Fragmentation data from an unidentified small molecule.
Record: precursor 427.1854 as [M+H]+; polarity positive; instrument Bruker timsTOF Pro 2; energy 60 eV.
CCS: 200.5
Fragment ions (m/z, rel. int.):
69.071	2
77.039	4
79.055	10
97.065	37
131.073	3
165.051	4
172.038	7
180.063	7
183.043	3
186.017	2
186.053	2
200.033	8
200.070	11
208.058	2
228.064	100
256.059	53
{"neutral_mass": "426.1766", "precursor_ion": "C21H26F3N2O4+", "fragments": "256.059 C12H9F3NO2+, 228.064 C11H9F3NO+, 200.070 C12H10NO2+, 200.033 C9H5F3NO+, 97.065 C6H9O+", "formula": "C21H25F3N2O4", "rdbe": "9", "groups": "amide; lactam; benzene ring; morpholine; trifluoromethyl", "smiles": "CC1CN(C(=O)c2cc(N3CCCC3=O)cc(C(F)(F)F)c2)CC2(CCCOC2)O1"}
